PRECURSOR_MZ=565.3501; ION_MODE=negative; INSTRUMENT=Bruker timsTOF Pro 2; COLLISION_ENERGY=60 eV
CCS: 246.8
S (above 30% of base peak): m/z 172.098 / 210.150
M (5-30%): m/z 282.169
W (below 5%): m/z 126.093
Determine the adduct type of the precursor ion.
[2M-H]-
Assigned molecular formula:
C15H25NO4
Report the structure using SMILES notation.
O1CCC(N(CCC(=O)O)C(=O)CC2CCCC2)CC1
